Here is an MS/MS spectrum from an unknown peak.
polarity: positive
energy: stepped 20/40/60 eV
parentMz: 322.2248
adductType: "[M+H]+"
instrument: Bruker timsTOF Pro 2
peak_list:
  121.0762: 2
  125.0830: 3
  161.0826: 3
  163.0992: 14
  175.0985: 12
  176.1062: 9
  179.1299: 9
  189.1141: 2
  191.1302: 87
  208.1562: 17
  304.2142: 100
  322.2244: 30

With [M+H]+ as the ion type, we get M = 322.2248 - 1.0073 = 321.2175.
10 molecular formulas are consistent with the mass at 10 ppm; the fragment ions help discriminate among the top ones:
C13H28FN5O3 -0.3 ppm, 95%
C14H32N3O3P -1.9 ppm, 96%
C15H32ClN3O2 -2.4 ppm, 95%
C16H27N5O2 +3.3 ppm, 100%
Formula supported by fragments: C16H27N5O2, +3.3 ppm, RDBE 6.
Explained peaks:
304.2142 C16H26N5O+, loss of water (H2O)
208.1562 C10H18N5+, loss of C6H10O2
191.1302 C10H15N4+, loss of C6H13NO2
175.0985 C9H11N4+, loss of C7H17NO2
163.0992 C8H11N4+, loss of C8H17NO2
Note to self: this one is CC1CC(C(=O)NCC2CC(c3nnc(N(C)C)[nH]3)CC2O)C1, C16H27N5O2.
A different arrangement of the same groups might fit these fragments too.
